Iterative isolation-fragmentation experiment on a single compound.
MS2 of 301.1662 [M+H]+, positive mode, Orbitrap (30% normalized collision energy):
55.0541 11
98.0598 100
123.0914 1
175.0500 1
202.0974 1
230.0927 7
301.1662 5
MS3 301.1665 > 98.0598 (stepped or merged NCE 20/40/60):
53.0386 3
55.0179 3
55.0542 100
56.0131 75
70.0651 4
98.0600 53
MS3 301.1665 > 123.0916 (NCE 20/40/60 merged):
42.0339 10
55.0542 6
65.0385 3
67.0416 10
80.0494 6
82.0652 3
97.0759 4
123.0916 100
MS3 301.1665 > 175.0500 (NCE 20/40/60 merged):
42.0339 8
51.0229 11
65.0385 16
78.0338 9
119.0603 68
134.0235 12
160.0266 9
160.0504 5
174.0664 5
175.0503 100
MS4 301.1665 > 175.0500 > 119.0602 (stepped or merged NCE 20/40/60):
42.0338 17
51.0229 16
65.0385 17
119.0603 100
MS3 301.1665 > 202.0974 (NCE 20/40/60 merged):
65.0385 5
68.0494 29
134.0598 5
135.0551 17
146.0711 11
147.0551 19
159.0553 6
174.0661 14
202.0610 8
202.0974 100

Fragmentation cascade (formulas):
C16H21N4O2+ -(C11H13N3O)-> C5H8NO+
C16H21N4O2+ -(C9H10N2O2)-> C7H11N2+
C16H21N4O2+ -(C5H9NO)-> C11H12N3O+
{"formula": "C16H20N4O2", "smiles": "O=C(N1CCCC1)N1CCN(c2nc3ccccc3o2)CC1"}
